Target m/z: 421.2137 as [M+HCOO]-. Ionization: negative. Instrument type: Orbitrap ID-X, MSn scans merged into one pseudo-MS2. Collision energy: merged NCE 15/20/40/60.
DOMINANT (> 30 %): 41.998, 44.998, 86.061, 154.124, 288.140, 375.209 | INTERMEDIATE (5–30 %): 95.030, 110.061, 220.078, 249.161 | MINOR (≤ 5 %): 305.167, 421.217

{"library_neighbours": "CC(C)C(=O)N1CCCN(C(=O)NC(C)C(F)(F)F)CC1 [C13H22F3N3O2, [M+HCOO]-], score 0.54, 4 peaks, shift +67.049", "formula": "C21H29FN2O3", "rdbe": "8", "smiles": "CC(C)C(=O)N1CCC(C(=O)NC2(c3ccc(F)cc3)CCOCC2)CC1"}
